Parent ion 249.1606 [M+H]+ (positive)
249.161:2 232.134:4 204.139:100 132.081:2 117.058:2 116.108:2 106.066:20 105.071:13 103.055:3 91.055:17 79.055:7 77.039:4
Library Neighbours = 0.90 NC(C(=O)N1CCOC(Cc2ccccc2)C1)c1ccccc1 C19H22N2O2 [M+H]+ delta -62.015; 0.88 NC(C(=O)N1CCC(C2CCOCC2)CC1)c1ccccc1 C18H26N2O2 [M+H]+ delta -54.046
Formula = C14H20N2O2
Groups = amide; primary amine; benzene ring; morpholine
Smiles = c1ccccc1C(N)C(=O)N1CCOC(CC)C1
Name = 2-amino-1-(2-ethylmorpholin-4-yl)-2-phenylethan-1-one
Instrument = Bruker timsTOF Pro 2
Collision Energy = 20/40/60 eV combined
Ccs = 158.8
